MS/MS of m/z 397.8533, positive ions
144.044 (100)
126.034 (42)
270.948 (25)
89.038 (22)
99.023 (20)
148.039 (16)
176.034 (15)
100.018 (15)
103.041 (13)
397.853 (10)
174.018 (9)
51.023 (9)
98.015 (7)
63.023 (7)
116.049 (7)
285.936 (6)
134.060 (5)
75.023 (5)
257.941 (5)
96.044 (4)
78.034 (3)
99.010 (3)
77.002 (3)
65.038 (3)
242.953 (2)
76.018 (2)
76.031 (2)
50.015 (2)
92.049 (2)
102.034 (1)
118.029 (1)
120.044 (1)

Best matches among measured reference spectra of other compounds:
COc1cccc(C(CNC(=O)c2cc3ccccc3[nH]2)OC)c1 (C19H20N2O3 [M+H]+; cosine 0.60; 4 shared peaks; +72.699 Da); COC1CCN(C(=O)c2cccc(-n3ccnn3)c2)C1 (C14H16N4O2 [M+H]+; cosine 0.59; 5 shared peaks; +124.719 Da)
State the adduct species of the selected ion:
[M+H]+
Determine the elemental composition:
C9H5I2NO
2D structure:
c1ccc2c(I)cc(I)c(O)c2n1
What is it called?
iodoquinol
Instrument:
Orbitrap ID-X, MSn scans merged into one pseudo-MS2
CE:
stepped or merged NCE 20/40/45/60
